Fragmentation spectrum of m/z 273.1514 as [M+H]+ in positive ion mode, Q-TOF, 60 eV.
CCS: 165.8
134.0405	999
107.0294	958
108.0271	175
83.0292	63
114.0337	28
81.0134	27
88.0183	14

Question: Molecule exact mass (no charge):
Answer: 272.1437
Question: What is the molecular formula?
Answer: C15H17FN4
Question: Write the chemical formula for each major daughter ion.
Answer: 134.0405 C8H5FN+; 107.0294 C7H4F+
Question: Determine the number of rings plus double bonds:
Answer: 9
Question: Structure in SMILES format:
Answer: Cc1cnn(CC(C)NCc2cc(C#N)ccc2F)c1
